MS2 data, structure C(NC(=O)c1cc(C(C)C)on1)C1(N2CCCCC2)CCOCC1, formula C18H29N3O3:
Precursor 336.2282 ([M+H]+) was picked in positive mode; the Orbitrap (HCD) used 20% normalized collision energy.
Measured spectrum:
	336.228 ... 1.000 C18H30N3O3+
	251.139 ... 0.311 C13H19N2O3+
	221.128 ... 0.102 C12H17N2O2+
	97.064 ... 0.128 C6H9O+
	86.096 ... 0.513 C5H12N+
